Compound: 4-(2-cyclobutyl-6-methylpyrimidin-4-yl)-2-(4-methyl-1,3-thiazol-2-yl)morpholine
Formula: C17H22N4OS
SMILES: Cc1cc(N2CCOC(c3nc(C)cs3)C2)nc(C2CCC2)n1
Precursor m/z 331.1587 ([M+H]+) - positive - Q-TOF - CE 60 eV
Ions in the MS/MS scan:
**+++, > 30 %** 119.061	148.088	162.104	204.114
**++, 5–30 %** 83.061	100.022	107.061	109.077	121.076	124.022	126.038	135.093	138.038	147.085	160.088	162.067	176.083	190.099	232.092	303.129
CCS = 179.0
